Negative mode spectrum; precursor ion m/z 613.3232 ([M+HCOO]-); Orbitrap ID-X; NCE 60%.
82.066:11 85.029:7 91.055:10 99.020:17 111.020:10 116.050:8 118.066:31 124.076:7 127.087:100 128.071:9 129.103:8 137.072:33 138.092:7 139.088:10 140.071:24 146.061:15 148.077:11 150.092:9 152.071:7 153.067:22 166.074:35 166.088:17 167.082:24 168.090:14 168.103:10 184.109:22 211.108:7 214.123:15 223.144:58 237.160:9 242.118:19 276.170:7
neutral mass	568.3261
candidate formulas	C31H44N4O6 (-1.9 ppm), C37H42F2N2O (-2.7 ppm), C31H49FO6S (+2.8 ppm), C28H51ClF2N2O3S (-4.8 ppm); 121 CHNOPSFCl formulas within 5 ppm
formula	C31H44N4O6
precursor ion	C32H45N4O8-
class	Carboxylic acids and derivatives / Amino acids, peptides, and analogues
smiles	CC(C)CC1NC(=O)C(Cc2ccccc2)NC(=O)C(CCCCCC(=O)C2CO2)NC(=O)C2CCCCN2C1=O
